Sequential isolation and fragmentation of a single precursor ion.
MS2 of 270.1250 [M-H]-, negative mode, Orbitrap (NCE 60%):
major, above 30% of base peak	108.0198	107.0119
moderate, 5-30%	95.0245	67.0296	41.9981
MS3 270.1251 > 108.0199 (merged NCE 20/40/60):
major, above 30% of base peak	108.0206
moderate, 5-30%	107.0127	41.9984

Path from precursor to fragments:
C15H16N3O2- -(C11H14O)-> C4H2N3O-
1. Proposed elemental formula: C15H17N3O2
2. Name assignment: N-(1-methyl-1H-pyrazol-4-yl)-3-(oxolan-3-yl)benzamide
3. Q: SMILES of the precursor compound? O=C(Nc1cnn(C)c1)c1cccc(C2CCOC2)c1
